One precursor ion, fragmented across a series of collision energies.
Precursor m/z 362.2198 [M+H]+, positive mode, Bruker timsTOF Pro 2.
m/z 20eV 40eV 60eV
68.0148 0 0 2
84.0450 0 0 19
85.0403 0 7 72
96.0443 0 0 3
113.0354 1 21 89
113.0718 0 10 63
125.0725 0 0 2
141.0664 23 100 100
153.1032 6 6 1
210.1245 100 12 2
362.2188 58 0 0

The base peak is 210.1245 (C10H16N3O2+) when the collision energy is low and 141.0664 (C6H9N2O2+) when it is high.
Assigned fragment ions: 210.1245 C10H16N3O2+; 141.0664 C6H9N2O2+; 113.0718 C5H9N2O+; 113.0354 C4H5N2O2+; 85.0403 C3H5N2O+; 84.0450 C4H6NO+
Assigned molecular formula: C18H27N5O3
Structure, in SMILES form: CN(C)Cc1cc(OC2CCN(CCCN3C(=O)CNC3=O)C2)ccn1
